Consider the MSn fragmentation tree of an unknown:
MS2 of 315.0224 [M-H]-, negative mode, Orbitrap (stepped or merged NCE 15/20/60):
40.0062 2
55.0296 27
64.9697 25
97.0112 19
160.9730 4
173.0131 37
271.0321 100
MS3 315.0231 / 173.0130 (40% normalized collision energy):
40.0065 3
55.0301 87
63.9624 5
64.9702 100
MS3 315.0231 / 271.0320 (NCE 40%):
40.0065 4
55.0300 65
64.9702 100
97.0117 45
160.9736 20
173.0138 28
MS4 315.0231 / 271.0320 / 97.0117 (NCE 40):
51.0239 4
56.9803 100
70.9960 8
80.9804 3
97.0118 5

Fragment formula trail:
C10H11N4O4S2-, minus C6H6O2S gives C4H5N4O2S-
C10H11N4O4S2-, minus CO2 gives C9H11N4O2S2-, minus C4H6N4O2S gives C5H5S-
1. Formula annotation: C10H12N4O4S2
2. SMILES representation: O=C(O)c1scc(C)c1S(=O)(=O)NCc1nncn1C
